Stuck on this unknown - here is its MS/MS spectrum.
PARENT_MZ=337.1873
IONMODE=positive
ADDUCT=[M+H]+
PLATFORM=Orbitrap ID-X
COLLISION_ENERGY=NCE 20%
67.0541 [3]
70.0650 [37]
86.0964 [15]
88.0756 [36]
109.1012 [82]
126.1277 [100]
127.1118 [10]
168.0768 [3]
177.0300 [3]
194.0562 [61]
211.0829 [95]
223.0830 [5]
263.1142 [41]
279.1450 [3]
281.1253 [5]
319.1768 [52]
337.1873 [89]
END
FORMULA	C16H24N4O4
SMILES	COc1ncc(NC(=O)NC2CC(C)(C)OC2(C)C)cc1C(N)=O
